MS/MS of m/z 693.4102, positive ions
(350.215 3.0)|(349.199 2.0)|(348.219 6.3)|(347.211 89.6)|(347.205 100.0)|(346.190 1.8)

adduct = [2M+H]+
neutral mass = 346.2005
formula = C18H26N4O3
instrument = Bruker timsTOF Pro 2
collision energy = 20 eV
